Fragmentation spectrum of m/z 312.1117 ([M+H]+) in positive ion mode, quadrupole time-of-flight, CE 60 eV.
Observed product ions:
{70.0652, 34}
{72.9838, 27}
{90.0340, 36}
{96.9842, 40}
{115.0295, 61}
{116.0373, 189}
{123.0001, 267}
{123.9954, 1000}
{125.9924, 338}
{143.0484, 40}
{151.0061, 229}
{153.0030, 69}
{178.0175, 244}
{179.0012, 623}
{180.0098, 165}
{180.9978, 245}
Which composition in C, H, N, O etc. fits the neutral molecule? C14H18ClN3O3
Note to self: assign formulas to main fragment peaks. 179.0012 C8H4ClN2O+; 178.0175 C8H5ClN3+; 151.0061 C7H4ClN2+
Neutral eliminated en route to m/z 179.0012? C6H15NO2
Calc. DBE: 7
Can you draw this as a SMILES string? COCCN(CCOC)C(=O)c1n[nH]c2ccc(Cl)cc12
